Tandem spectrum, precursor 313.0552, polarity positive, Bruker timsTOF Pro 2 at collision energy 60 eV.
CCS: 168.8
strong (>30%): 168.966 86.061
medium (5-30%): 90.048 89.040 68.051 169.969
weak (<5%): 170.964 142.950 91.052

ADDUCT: [M+H]+
FORMULA: C13H17BrN2O2
SMILES: CN(Cc1ccc(Br)cc1)C(=O)C1CC(O)CN1
